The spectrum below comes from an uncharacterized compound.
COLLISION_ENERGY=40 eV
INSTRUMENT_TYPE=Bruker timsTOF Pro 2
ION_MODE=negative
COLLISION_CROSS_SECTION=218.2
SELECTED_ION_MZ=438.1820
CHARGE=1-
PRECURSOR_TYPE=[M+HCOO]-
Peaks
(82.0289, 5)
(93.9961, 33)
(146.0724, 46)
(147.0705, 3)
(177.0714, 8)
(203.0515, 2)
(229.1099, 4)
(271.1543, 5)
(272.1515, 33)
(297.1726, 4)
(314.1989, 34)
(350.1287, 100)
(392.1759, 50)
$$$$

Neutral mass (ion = [M+HCOO]-): 438.1820 - 44.9982 = 393.1838 Da.
formula_candidates=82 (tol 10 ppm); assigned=C18H27N5O3S; error=+0.9 ppm; rdbe=8
Explaining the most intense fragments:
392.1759 C18H26N5O3S-, loss of formic acid from the adduct (CH2O2)
350.1287 C15H20N5O3S-, loss of C4H8O2
314.1989 C17H24N5O-, loss of C2H4O4S
297.1726 C17H21N4O-, loss of C2H7NO4S
272.1515 C14H18N5O-, loss of C5H10O4S
229.1099 C12H13N4O-, loss of C7H15NO4S
146.0724 C8H8N3-, loss of C11H20N2O5S
93.9961 CH4NO2S-, loss of C18H24N4O3
82.0289 C4H4NO-, loss of C15H24N4O4S
Matched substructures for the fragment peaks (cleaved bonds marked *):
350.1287 *n1c(CNC(=O)CN2CCN(S(C)(=O)=O)CC2)nc2ccccc21
314.1989 *N1CCN(CC(=O)NCc2nc3ccccc3n2C(C)C)CC1
297.1726 *CCN(CC*)CC(=O)NCc1nc2ccccc2n1C(C)C
272.1515 *N1CCN(CC(=O)NCc2nc3ccccc3n2*)CC1
The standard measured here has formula C18H27N5O3S and structure CC(C)n1c(CNC(=O)CN2CCN(S(C)(=O)=O)CC2)nc2ccccc21.
